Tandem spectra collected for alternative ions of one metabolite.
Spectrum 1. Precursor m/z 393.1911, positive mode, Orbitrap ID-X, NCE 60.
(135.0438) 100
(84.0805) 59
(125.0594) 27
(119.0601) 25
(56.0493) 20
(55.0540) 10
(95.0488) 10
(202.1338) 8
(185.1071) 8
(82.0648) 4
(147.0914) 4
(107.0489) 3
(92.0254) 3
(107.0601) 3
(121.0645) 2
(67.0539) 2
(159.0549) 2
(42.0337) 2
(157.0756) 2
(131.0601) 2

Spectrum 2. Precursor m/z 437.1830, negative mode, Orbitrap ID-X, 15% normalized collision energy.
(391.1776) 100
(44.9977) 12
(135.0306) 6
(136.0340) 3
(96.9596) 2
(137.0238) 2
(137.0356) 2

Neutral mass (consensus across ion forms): 392.1838 from 393.1911 as [M+H]+; 392.1848 from 437.1830 as [M+HCOO]-
1. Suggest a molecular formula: C22H24N4O3
2. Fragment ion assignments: from the [M+HCOO]- precursor, 391.1776 C22H23N4O3-
3. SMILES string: COc1cccc(C(=O)NCC(=O)N2CCC(c3c[nH]c4ncccc34)CC2)c1
